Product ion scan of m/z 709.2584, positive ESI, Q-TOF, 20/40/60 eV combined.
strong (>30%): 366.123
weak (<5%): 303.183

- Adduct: [2M+Na]+
- Exact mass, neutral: 343.1332
- Anyone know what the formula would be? C18H18FN3O3
